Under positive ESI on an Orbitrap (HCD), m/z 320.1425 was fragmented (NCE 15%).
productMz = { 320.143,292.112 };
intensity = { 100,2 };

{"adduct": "[M+H]+", "formula": "C16H21N3O2S", "rdbe": "8", "smiles": "CCOC(=O)c1sc2ncnc(N3CCCC(C)C3)c2c1C"}
